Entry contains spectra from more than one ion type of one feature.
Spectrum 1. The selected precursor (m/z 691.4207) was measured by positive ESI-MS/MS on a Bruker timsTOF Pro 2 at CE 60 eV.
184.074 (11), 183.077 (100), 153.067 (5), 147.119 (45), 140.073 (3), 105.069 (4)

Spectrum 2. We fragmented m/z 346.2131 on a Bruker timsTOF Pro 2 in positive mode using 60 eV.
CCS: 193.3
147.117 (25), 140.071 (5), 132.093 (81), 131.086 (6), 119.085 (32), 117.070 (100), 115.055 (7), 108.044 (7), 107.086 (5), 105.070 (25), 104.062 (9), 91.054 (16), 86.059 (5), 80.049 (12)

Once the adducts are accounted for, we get 345.2067 from 691.4207 as [2M+H]+; 345.2058 from 346.2131 as [M+H]+.
Q: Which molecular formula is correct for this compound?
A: C19H27N3O3
Q: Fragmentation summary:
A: from the [2M+H]+ precursor, 183.077 C8H11N2O3+, 153.067 C7H9N2O2+, 147.119 C11H15+
Q: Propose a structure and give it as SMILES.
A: COCCn1cc(CNCc2ccc(C(C)(C)C)cc2)c(=O)[nH]c1=O
